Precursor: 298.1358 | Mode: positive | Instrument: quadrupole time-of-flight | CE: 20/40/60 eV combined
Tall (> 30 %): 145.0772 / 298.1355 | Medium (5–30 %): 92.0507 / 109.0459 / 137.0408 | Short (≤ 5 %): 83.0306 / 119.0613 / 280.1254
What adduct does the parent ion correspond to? [M+H]+
Formula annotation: C17H16FN3O
Structural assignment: Cc1ccc(F)cc1C(=O)NCCc1nc2ccccc2[nH]1
